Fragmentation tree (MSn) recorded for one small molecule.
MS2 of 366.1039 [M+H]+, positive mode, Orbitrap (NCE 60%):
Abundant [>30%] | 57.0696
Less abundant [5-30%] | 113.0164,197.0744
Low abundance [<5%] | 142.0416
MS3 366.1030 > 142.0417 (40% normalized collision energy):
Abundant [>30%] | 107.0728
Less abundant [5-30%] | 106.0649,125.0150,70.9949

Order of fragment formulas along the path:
C17H21ClN3O2S+ -(C10H12N2O2S)-> C7H9ClN+
- What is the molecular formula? C17H20ClN3O2S
- Can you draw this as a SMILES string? Cc1ccc(NC(=O)Cc2csc(NC(=O)C(C)(C)C)n2)cc1Cl
